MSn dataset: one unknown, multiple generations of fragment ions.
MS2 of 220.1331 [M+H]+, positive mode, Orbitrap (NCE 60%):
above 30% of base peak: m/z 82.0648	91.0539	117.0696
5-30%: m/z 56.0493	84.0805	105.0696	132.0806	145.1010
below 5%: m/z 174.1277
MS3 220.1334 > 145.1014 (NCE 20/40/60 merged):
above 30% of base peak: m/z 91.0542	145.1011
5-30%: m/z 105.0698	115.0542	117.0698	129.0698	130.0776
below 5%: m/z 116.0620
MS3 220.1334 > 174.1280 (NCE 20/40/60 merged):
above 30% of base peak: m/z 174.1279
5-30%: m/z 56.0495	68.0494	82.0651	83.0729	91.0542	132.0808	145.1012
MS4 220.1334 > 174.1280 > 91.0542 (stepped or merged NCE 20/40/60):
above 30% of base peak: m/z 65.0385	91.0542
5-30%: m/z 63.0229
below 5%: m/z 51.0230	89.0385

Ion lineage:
C13H18NO2+ -(C2H5NO2)-> C11H13+
C13H18NO2+ -(CH2O2)-> C12H16N+ -(C5H9N)-> C7H7+
Formula: C13H17NO2
Smiles: O=C(O)C(c1ccccc1)C1CCNCC1
Name: a-Phenyl-4-piperidineacetic acid
